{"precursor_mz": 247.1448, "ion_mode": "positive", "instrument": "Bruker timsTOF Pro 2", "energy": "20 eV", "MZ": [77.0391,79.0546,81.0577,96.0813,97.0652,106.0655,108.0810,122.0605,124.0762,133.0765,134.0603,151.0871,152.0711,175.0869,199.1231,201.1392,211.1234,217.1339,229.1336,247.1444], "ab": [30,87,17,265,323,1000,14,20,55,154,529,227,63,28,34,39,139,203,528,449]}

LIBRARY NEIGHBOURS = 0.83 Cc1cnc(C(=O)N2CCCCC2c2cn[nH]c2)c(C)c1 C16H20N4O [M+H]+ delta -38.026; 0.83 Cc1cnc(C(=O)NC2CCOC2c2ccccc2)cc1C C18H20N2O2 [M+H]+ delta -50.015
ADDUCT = [M+H]+
NEUTRAL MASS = 246.1368
FORMULA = C14H18N2O2
FRAGMENTS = 229.1336 C14H17N2O+; 134.0603 C8H8NO+; 106.0655 C7H8N+; 97.0652 C6H9O+; 96.0813 C6H10N+
NEUTRAL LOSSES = H2O (water) to 229.1336
SMILES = C=CC1OCCC1NC(=O)c1cc(CC)ccn1
NAME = rac-N-[(2R,3S)-2-ethenyloxolan-3-yl]-4-ethylpyridine-2-carboxamide
